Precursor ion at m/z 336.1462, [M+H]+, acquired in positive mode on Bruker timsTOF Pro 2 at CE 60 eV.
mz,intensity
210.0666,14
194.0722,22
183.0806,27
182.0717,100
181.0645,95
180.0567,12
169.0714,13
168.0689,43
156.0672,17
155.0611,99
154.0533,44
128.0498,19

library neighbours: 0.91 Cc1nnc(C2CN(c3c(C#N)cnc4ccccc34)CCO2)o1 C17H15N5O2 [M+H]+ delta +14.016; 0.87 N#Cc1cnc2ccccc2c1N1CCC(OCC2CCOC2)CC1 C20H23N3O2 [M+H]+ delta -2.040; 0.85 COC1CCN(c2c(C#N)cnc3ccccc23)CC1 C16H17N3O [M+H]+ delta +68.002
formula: C18H17N5O2
precursor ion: C18H18N5O2+
smiles: Cc1nnc(C2CN(c3c(C#N)cnc4ccccc34)CC(C)O2)o1
